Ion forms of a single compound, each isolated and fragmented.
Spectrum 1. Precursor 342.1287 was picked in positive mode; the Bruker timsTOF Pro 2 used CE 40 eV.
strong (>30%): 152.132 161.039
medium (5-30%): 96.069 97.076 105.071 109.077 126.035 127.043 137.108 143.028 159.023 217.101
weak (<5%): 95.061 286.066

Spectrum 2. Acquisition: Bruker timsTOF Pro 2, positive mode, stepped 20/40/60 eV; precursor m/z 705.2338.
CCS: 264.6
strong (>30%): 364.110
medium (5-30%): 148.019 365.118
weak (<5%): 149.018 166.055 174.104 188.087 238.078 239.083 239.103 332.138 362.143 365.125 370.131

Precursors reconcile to 341.1214 from 342.1287 as [M+H]+, 341.1223 from 705.2338 as [2M+Na]+.
1. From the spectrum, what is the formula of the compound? C15H20FN3O3S
2. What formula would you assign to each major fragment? from the [2M+Na]+ precursor, 364.110 C15H20FN3NaO3S+
3. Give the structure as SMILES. Cc1nn(CC(C)C)c(C)c1S(=O)(=O)Nc1c(O)cccc1F
